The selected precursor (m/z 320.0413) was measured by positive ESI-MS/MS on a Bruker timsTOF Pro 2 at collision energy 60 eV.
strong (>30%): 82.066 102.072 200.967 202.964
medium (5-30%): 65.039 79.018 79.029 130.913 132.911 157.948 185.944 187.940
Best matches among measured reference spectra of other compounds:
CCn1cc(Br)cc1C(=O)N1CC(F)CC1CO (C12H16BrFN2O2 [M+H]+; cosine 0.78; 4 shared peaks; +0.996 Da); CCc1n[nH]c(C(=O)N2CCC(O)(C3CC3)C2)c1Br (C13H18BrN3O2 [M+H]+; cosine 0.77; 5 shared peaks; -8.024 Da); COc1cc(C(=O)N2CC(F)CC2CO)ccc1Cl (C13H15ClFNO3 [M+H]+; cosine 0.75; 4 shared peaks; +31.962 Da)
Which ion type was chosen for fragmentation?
[M+H]+
Elemental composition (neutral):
C11H15BrFN3O2
Predicted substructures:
amide; alcohol; pyrrolidine; pyrazole; aryl bromide
Any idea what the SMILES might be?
CCc1n[nH]c(C(=O)N2CC(F)CC2CO)c1Br
